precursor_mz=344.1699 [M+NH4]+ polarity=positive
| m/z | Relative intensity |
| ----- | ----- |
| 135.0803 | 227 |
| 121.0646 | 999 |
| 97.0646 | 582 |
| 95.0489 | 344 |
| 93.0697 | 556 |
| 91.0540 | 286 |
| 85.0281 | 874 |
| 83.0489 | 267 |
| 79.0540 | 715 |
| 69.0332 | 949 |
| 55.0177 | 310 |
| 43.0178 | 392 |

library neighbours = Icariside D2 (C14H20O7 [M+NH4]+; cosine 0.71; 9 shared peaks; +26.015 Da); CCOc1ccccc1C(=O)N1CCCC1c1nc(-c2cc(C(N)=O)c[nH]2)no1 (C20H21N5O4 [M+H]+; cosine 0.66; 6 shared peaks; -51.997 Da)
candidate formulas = C7H19ClF4N8 (+1.0 ppm), C11H23ClN4O5 (+1.2 ppm), C16H22O7 (-1.5 ppm), C14H28Cl2N2S (+3.2 ppm), C15H25F3S2 (+3.4 ppm); 25 CHNOPSFCl formulas within 5 ppm
formula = C16H22O7
smiles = CC=CC(=O)OC1C=CC(O)C(OC(C)=O)CCC(=O)OC1C
instrument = Orbitrap ID-X
collision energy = NCE 60
